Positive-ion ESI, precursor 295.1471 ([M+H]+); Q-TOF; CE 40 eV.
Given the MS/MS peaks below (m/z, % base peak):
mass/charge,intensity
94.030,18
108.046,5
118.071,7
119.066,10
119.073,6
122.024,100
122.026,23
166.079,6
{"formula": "C15H22N2O2S", "groups": "amide; thioether; pyridine", "smiles": "CC(C)(C)Oc1ccc(C(=O)N2CCCSCC2)cn1"}
